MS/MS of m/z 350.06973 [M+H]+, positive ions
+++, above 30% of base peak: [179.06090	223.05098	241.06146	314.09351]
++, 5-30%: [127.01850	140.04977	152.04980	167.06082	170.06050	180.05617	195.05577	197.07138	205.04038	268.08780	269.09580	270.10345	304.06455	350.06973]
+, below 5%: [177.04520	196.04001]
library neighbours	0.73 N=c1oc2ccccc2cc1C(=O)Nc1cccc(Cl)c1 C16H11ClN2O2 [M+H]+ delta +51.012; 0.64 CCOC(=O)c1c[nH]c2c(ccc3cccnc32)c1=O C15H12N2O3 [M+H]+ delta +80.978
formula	C19H12ClN3O2
precursor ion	C19H13ClN3O2+
fragments	314.09351 C19H12N3O2+, 223.05098 C13H7N2O2+, 179.06090 C12H7N2+
neutral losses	ClH (hydrogen chloride) to 314.09351
class	Diazanaphthalenes / Naphthyridines
name	Silmitasertib
smiles	O=C(O)c1ccc2c(c1)nc(Nc1cccc(Cl)c1)c1ccncc12
instrument	Orbitrap ID-X
collision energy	NCE 60
